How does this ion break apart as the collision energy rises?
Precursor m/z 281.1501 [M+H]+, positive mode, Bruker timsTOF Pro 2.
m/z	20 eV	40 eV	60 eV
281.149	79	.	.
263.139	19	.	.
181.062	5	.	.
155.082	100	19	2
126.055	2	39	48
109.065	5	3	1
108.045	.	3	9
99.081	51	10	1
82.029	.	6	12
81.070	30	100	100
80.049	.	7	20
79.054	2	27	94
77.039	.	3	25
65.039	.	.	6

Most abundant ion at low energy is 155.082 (C7H11N2O2+); at high energy it is 81.070 (C6H9+).
Annotate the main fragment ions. 263.139 C14H19N2O3+; 155.082 C7H11N2O2+; 126.055 C6H8NO2+; 99.081 C6H11O+; 82.029 C4H4NO+; 81.070 C6H9+; 80.049 C5H6N+; 79.054 C6H7+. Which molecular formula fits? C14H20N2O4. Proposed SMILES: CC1(C)CCC(C(=O)N2CC(c3cc(CO)on3)C2)O1.
